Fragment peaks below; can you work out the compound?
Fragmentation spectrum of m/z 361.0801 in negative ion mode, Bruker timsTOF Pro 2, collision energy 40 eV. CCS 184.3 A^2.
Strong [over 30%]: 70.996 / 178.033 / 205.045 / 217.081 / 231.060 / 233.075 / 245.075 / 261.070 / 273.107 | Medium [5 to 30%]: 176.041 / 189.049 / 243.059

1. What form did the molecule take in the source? [M-H]-
2. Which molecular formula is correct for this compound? C16H18N4O2S2
3. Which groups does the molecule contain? amide, thiophene
4. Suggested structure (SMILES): C=CCNC(=O)c1c(NC(=O)c2snnc2C)sc2c1CCCC2
